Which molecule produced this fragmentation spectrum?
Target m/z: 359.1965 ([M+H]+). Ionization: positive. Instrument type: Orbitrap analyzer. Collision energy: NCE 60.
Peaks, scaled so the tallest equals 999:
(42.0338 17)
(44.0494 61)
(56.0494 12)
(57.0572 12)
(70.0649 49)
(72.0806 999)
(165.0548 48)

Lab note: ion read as [M+H]+, so M = 359.1965 - 1.0073 = 358.1892 Da.
28 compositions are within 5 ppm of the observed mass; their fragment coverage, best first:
C20H26N2O4 -0.1 ppm, 100%
C13H26N8O2S -2.0 ppm, 100%
C15H27ClN6O2 +2.3 ppm, 100%
C14H27N6O3P +2.8 ppm, 100%
C17H27FN2O5 -3.3 ppm, 100%
Tied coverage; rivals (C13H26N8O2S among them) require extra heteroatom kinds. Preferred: C20H26N2O4, -0.1 ppm, RDBE 9.
Assign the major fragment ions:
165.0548 C9H9O3+, loss of C11H18N2O
72.0806 C4H10N+, loss of C16H17NO4
70.0649 C4H8N+, loss of C16H19NO4
44.0494 C2H6N+, loss of C18H21NO4
Observed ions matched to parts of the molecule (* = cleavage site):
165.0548 *C(=O)c1ccc(OC)c(OC)c1
72.0806 *CCN(C)C
70.0649 *CCN(C)C
These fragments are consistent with Itopride, C20H26N2O4 (COc1ccc(C(=O)NCc2ccc(OCCN(C)C)cc2)cc1OC).
Heads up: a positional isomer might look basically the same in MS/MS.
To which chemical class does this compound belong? Benzene and substituted derivatives / Benzoic acids and derivatives
